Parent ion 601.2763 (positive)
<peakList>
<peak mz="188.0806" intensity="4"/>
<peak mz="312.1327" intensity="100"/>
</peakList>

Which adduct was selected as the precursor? [2M+Na]+. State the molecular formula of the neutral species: C15H19N3O3. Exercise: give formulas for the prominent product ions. 312.1327 C15H19N3NaO3+; 188.0806 C10H10N3O+. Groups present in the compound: carboxylic acid, amide, pyrazole. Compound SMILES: c1c(C(=O)NC2CC(C(=O)O)C3CC23)nn2c1CCCC2. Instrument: Bruker timsTOF Pro 2. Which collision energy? 40 eV. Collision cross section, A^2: 257.7.
